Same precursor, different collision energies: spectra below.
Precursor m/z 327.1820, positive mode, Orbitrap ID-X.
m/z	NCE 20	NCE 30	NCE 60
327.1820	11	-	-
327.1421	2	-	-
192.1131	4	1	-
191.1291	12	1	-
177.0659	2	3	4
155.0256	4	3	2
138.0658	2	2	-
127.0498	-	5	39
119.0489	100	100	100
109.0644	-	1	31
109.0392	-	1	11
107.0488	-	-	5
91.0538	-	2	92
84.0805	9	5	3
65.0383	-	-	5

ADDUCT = [M+H]+
FRAGMENTS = 191.1291 C10H15N4+; 119.0489 C8H7O+; 109.0392 C5H5N2O+; 91.0538 C7H7+
FORMULA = C18H22N4O2
SMILES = Cc1cc(C(=O)N2CCC(NC(=O)c3ccccc3C)CC2)n[nH]1
